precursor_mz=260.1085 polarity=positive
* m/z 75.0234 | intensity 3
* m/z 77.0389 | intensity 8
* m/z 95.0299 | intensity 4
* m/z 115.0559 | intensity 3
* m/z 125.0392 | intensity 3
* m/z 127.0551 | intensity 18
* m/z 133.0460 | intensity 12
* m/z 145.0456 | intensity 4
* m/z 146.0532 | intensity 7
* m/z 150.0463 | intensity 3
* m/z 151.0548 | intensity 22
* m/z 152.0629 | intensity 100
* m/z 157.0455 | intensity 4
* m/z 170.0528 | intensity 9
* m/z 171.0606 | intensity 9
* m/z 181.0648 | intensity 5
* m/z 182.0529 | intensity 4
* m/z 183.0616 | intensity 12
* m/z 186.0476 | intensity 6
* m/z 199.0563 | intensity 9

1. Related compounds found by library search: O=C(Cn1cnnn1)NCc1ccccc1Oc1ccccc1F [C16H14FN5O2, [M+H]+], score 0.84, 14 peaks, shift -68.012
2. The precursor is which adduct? [M+H]+
3. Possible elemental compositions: C15H14FNO2 (+1.4 ppm), C10H17F4NS (-2.2 ppm), C12H15F2NO3 (-3.0 ppm), C10H15ClFN5 (+4.7 ppm), C10H17N3O3S (+8.3 ppm); 18 CHNOPSFCl formulas within 10 ppm
4. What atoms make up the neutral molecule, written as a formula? C15H14FNO2
5. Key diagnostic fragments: 77.0389 = phenyl
6. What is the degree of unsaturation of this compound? 9
7. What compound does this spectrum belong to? N-{[2-(2-fluorophenoxy)phenyl]methyl}acetamide
8. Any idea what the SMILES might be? CC(=O)NCc1ccccc1Oc1ccccc1F
9. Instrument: Bruker timsTOF Pro 2
10. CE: 60 eV
11. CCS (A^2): 158.1
